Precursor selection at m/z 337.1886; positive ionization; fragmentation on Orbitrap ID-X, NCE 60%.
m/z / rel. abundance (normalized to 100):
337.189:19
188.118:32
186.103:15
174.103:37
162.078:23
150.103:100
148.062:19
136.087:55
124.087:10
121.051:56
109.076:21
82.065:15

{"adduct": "[M+H]+", "formula": "C17H20N8", "smiles": "Cc1cc(C)nc(N2CC3CN(c4ccc5nncn5n4)CC3C2)n1"}
